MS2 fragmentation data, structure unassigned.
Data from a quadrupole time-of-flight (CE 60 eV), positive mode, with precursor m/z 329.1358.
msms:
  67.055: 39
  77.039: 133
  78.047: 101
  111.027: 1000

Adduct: [M+H]+
Formula: C15H24N2O2S2
Smiles: Cc1ccc(CN2CCC(N3CCS(=O)(=O)CC3)CC2)s1
